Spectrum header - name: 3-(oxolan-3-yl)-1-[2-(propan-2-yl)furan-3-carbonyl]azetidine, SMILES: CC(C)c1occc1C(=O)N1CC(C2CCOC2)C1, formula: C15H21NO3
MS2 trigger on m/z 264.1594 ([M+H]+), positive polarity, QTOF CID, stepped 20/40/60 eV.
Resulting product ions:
<mz>77.040 79.055 81.071 91.055 94.043 95.014 109.029 109.066 122.037 135.045 137.061 264.160</mz>
<rel>3 8 6 3 4 2 2 4 3 4 100 50</rel>
Ion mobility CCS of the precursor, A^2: 162.9
